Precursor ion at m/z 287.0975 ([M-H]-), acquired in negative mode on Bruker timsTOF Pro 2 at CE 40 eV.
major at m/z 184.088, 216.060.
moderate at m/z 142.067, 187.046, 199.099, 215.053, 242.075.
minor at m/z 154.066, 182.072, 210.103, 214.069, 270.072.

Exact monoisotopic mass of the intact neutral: 288.1045. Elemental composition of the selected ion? C14H15N4OS-. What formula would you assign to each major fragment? 242.075 C13H12N3S-, 216.060 C11H10N3S-, 184.088 C11H10N3-. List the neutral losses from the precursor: CH3NO (formamide (or NH3 + CO)) to 242.075. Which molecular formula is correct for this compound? C14H16N4OS. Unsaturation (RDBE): 9. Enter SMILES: n1[nH]c(-c2ccc3c(c2)CCC3)nc1SC(C)C(N)=O. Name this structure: 2-{[5-(2,3-dihydro-1H-inden-5-yl)-1H-1,2,4-triazol-3-yl]sulfanyl}propanamide.
